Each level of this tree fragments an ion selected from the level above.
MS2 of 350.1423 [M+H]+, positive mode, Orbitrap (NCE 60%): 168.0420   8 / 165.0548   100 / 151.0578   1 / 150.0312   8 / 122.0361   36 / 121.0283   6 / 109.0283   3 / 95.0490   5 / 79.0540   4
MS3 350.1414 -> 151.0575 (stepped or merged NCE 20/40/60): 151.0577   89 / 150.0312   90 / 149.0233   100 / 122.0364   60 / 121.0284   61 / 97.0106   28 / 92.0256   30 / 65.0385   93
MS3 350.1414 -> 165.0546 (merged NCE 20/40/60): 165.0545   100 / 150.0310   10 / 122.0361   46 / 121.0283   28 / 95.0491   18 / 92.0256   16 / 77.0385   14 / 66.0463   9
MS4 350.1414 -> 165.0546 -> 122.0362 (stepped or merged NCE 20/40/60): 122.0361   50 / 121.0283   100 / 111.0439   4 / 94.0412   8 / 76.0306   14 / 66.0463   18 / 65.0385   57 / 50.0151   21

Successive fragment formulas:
C18H24NO4S+ -(C9H13NO4)-> C9H11S+
C18H24NO4S+ -(C9H15NOS)-> C9H9O3+ -(C2H3O)-> C7H6O2+
What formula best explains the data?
C18H23NO4S
Proposed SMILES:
c1(OC)cccc(C(=O)NCCC(CCO)c2cccs2)c1OC
